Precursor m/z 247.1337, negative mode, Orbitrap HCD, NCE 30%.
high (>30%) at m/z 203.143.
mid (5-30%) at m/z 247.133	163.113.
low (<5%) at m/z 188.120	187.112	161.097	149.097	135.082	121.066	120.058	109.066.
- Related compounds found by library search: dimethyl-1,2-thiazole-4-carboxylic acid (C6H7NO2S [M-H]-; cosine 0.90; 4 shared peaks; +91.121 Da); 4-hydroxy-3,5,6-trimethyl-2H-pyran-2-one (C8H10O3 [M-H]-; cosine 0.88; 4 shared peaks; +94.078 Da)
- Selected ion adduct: [M-H]-
- Formula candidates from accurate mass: C13H22F2S (-0.2 ppm), C15H20O3 (-1.1 ppm), C10H21ClN4O (+2.4 ppm), C9H21N4O2P (+3.1 ppm); 5 CHNOPSFCl formulas within 5 ppm
- State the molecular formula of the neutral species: C15H20O3
- Substructures: carboxylic acid, ketone
- Which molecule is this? Rupestonic acid
- Deduced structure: C=C(C(=O)O)C1CCC(C)C2CC(=O)C(C)=C2C1
